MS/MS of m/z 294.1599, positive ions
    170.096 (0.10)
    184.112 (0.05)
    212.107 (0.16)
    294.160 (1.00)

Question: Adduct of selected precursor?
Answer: [M+H]+
Question: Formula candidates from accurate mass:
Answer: C10H20F5N3O (-0.1 ppm), C18H19N3O (-0.6 ppm), C8H17F2N9O (+0.7 ppm), C10H21ClFN7 (-1.6 ppm), C15H20FN3O2 (-4.5 ppm); 8 CHNOPSFCl formulas within 5 ppm
Question: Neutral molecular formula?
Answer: C18H19N3O
Question: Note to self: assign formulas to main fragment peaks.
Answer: 212.107 C14H14NO+; 184.112 C13H14N+; 170.096 C12H12N+
Question: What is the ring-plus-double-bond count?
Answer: 11
Question: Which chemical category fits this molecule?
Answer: Carbazoles
Question: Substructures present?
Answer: ketone, benzene ring, indole, imidazole
Question: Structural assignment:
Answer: Cc1nccn1CC1CCc2c(c3ccccc3n2C)C1=O
Question: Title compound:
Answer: ondansetron
Question: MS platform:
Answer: Orbitrap ID-X
Question: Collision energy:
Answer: 20% (normalized)
